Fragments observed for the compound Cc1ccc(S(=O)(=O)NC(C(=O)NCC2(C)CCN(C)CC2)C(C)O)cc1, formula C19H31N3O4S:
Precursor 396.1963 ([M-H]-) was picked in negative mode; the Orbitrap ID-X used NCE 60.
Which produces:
63.9619 <62%>; 91.0548 <31%>; 107.0498 <8%>; 155.0166 <100%>
